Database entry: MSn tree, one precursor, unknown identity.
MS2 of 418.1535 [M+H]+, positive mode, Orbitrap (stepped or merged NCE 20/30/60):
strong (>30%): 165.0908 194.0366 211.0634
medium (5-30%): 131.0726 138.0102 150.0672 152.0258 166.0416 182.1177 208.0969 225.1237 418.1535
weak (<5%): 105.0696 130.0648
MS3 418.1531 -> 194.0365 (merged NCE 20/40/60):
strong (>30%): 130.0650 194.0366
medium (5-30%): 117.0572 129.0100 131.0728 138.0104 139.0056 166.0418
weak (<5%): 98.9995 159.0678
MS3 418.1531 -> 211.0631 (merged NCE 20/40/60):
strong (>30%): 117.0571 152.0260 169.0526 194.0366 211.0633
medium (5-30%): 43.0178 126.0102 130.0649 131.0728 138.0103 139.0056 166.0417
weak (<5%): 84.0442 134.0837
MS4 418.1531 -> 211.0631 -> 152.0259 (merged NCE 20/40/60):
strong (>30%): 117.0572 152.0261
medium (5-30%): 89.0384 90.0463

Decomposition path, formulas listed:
C21H25ClN3O4+ -(C11H16N2O3)-> C10H9ClNO+
C21H25ClN3O4+ -(C11H13NO3)-> C10H12ClN2O+ -(C2H5NO)-> C8H7ClN+
FORMULA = C21H24ClN3O4
SMILES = COc1ccc(CCNC(=O)NC2CC(=O)N(c3ccc(Cl)cc3)C2)cc1OC
